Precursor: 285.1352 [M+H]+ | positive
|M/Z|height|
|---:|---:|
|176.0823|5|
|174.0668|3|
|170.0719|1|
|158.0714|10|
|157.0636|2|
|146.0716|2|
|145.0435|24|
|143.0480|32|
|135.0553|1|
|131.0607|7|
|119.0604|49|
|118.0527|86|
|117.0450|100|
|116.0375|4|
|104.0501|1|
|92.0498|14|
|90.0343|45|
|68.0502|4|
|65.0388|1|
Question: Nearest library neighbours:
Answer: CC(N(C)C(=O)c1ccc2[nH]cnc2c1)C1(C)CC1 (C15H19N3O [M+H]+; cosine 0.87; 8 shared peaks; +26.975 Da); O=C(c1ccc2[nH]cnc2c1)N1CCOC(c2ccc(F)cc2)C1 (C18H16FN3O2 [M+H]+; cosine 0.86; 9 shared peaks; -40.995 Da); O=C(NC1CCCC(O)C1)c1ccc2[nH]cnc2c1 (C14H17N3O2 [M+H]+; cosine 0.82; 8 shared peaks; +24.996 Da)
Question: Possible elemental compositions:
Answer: C9H22Cl2N6 (-1.3 ppm), C12H17FN4O3 (-1.9 ppm), C15H16N4O2 (+2.1 ppm), C10H16F4N4O (+6.7 ppm); 25 CHNOPSFCl formulas within 10 ppm
Question: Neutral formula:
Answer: C15H16N4O2
Question: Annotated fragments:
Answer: 176.0823 C9H10N3O+; 158.0714 C9H8N3+; 119.0604 C7H7N2+; 118.0527 C7H6N2+; 117.0450 C7H5N2+; 116.0375 C7H4N2+; 92.0498 C6H6N+; 90.0343 C6H4N+
Question: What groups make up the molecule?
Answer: amide, benzene ring, imidazole
Question: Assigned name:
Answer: N-[(3,5-dimethyl-1,2-oxazol-4-yl)methyl]-N-methyl-1H-1,3-benzodiazole-5-carboxamide
Question: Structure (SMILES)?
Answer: Cc1noc(C)c1CN(C)C(=O)c1ccc2[nH]cnc2c1
Question: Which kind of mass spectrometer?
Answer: Bruker timsTOF Pro 2
Question: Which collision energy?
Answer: 60 eV
Question: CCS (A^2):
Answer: 170.4
